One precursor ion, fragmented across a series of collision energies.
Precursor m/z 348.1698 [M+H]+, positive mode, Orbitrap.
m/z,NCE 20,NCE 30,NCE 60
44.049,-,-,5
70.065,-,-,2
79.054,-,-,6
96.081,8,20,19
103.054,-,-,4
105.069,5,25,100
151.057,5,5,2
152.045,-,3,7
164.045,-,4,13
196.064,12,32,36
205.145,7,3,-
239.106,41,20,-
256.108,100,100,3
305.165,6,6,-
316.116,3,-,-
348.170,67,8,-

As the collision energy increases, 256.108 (C14H14N3O2+) gives way to 105.069 (C8H9+) as the dominant ion.
Question: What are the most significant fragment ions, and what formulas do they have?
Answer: 256.108 C14H14N3O2+; 196.064 C12H8N2O+; 164.045 C7H6N3O2+; 105.069 C8H9+
Question: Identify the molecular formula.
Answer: C21H21N3O2
Question: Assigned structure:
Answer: Cc1ccccc1C1NC(=O)NC2=C1C(=O)N(CCc1ccccc1)C2
